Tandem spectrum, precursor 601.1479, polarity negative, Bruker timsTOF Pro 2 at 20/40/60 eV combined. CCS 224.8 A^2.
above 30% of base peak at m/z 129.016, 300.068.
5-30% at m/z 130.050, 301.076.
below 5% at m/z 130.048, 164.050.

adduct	[2M-H]-
formula	C13H13F2NO5
precursor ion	C26H25F4N2O10-
groups	carboxylic acid; amide; benzene ring; morpholine; aryl fluoride
smiles	O=C(O)C1CN(C(=O)COc2ccc(F)cc2F)CCO1
name	4-[2-(2,4-difluorophenoxy)acetyl]morpholine-2-carboxylic acid
